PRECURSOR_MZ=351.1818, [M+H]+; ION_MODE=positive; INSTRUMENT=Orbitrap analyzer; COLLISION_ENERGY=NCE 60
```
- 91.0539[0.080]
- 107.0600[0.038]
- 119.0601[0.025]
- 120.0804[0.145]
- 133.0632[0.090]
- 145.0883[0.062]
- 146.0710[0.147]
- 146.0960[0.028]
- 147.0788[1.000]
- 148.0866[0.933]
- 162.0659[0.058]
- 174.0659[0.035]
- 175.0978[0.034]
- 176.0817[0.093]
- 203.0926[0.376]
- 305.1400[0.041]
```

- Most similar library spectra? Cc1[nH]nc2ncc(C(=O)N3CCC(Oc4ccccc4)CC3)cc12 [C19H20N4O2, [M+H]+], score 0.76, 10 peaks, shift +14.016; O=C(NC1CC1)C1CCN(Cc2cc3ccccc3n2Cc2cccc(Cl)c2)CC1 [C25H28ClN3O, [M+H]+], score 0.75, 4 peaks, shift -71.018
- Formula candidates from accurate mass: C13H27F4N2O2P (-0.3 ppm), C20H22N4O2 (+0.7 ppm), C17H31FO2S2 (-1.2 ppm), C20H30OS2 (+2.0 ppm), C12H26N6O4S (+2.6 ppm); 23 CHNOPSFCl formulas within 5 ppm
- Assigned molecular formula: C20H22N4O2
- SMILES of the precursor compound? c1(C2(CO)CCN(C(=O)c3cc(C)nc4n[nH]c(C)c34)C2)ccccc1
